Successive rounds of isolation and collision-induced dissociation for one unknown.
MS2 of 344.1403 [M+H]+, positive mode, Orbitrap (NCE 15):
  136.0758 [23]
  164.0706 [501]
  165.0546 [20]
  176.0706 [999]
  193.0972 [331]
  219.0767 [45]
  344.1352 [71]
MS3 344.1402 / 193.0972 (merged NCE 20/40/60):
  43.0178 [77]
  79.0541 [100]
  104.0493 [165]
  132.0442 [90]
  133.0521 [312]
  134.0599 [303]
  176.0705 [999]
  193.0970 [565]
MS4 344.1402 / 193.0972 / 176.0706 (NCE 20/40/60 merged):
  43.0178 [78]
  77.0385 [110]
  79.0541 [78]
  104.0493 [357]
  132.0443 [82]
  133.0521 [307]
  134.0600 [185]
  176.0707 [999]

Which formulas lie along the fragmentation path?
C18H19FN3O3+, minus C8H6FNO gives C10H13N2O2+, minus H3N gives C10H10NO2+
FORMULA	C18H18FN3O3
SMILES	Cc1noc(C)c1-c1ccc(CNC(=O)NCc2ccc(F)cc2)o1
